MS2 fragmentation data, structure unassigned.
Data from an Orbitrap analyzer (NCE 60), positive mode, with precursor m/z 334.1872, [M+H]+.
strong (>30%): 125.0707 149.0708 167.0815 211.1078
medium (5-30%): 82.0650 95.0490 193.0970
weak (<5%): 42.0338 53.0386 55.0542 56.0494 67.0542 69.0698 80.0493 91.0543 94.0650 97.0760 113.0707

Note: [M+H]+ assumed; M = 334.1872 - 1.0073 = 333.1799 Da.
Within 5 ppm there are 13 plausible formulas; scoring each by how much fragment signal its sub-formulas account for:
C16H23N5O3 -0.5 ppm, 100%
C13H27ClF3N3O +1.3 ppm, 34%
C11H24ClN9O +2.1 ppm, 81%
C10H24N9O2P +2.6 ppm, 85%
C13H24FN5O4 -3.9 ppm, 77%
Given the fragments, C16H23N5O3 is the most plausible formula (-0.5 ppm; RDBE 8).
Explained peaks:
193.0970 C10H13N2O2+, loss of C6H11N3O
167.0815 C8H11N2O2+, loss of C8H13N3O
149.0708 C8H9N2O+, loss of C8H15N3O2
125.0707 C6H9N2O+, loss of C10H15N3O2
82.0650 C5H8N+, loss of C11H16N4O3
Substructure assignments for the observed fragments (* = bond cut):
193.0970 *C(=O)c1nn(C)c2c1CC(C)OC2C
125.0707 *CCC1C(=O)NN=C1C
Answer: C16H23N5O3, CC1Cc2c(C(=O)NCCC3C(=O)NN=C3C)nn(C)c2C(C)O1
Without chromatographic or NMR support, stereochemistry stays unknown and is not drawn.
